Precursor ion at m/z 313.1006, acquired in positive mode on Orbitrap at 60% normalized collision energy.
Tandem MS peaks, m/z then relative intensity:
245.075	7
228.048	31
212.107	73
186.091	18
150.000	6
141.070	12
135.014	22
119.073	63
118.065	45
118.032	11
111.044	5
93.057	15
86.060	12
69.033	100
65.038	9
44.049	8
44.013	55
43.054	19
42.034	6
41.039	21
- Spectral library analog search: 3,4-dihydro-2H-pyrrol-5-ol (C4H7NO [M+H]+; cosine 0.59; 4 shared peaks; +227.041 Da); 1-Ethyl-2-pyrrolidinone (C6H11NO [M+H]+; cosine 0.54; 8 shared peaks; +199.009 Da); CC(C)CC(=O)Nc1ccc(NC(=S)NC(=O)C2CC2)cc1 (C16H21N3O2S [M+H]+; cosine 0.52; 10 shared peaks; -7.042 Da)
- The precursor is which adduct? [M+H]+
- What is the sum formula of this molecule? C17H16N2O2S
- Major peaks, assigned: 212.107 C14H14NO+, 119.073 C8H9N+, 118.065 C8H8N+, 69.033 C4H5O+, 44.013 CH2NO+
- From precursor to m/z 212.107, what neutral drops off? C3H3NOS
- Best-matching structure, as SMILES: CC1CC(=O)NC(=S)N1c1ccc(Oc2ccccc2)cc1
